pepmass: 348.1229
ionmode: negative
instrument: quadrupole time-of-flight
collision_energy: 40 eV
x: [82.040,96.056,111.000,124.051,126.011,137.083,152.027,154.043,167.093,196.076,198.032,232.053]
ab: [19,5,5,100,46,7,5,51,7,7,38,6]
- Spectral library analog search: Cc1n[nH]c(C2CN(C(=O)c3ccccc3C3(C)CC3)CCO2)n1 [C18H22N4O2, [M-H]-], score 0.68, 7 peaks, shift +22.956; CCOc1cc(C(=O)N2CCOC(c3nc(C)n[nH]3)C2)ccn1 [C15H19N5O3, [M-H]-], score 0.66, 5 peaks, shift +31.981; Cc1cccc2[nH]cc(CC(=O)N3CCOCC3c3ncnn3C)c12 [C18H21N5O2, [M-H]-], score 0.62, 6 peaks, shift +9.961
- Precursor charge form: [M-H]-
- Neutral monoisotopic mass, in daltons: 349.1306
- Possible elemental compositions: C16H20ClN5O2 (-1.1 ppm), C15H24ClNO6 (+2.8 ppm), C13H26ClF2NO3S (+3.4 ppm), C19H18F3NO2 (+3.5 ppm), C21H19NO4 (-3.5 ppm); 70 CHNOPSFCl formulas within 10 ppm
- So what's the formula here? C16H20ClN5O2
- MS2 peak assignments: 232.053 C13H11ClNO-; 198.032 C9H9ClNO2-; 167.093 C7H11N4O-; 154.043 C8H9ClN-; 137.083 C6H9N4-; 126.011 C6H5ClN-; 124.051 C5H6N3O-; 82.040 C3H4N3-
- Give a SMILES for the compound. CCNc1ccc(Cl)cc1C(=O)N1CCOC(c2nc(C)n[nH]2)C1
